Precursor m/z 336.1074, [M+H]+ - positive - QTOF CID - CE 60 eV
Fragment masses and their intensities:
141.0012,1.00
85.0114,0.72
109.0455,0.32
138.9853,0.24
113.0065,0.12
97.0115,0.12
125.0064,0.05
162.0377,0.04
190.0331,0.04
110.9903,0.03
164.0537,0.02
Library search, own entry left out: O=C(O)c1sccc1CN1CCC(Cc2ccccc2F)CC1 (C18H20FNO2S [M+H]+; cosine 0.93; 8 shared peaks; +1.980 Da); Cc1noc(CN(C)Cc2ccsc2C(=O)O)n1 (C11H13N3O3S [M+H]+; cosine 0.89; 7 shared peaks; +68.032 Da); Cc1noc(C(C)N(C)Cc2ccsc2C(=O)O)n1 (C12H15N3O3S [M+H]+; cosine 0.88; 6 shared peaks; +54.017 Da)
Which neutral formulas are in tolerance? C14H19F2NO4S (-0.5 ppm), C17H18FNO3S (+2.9 ppm), C12H22ClF3NO2P (-8.2 ppm); 70 CHNOPSFCl formulas within 10 ppm
Composition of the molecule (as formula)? C17H18FNO3S
Which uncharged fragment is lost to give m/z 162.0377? C8H11FO3
Connectivity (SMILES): c1cc(CC2(O)CCN(Cc3ccsc3C(=O)O)C2)ccc1F
